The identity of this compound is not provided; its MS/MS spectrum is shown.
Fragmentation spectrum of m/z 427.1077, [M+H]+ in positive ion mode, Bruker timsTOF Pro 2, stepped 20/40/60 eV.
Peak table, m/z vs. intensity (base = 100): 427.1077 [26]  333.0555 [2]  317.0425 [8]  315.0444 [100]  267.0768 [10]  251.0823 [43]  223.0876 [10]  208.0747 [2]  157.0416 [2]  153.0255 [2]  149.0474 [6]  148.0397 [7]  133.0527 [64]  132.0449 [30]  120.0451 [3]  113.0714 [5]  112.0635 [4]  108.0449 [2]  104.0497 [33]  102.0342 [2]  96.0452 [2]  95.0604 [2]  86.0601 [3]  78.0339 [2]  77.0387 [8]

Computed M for [M+H]+: 427.1077 - 1.0073 = 426.1004
Taking C20H18N4O5S from the 279 candidates at 10 ppm (+1.5 ppm error, RDBE 14).
Diagnostic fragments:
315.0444 C15H11N2O4S+, loss of C5H8N2O
251.0823 C15H11N2O2+, loss of C5H8N2O3S
223.0876 C14H11N2O+, loss of C6H8N2O4S
148.0397 C8H6NO2+, loss of C12H13N3O3S
132.0449 C8H6NO+, loss of C12H13N3O4S
113.0714 C5H9N2O+, loss of C15H10N2O4S
112.0635 C5H8N2O+, loss of C15H11N2O4S
104.0497 C7H6N+, loss of C13H13N3O5S
77.0387 C6H5+, loss of C14H14N4O5S; phenyl
For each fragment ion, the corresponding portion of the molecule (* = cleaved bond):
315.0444 *S(=O)(=O)c1ccc(NC(=O)COc2ccccc2C#N)cc1
251.0823 *c1ccc(NC(=O)COc2ccccc2C#N)cc1
132.0449 *COc1ccccc1C#N
113.0714 *Nc1onc(C)c1C
Answer: C20H18N4O5S, Cc1noc(NS(=O)(=O)c2ccc(NC(=O)COc3ccccc3C#N)cc2)c1C
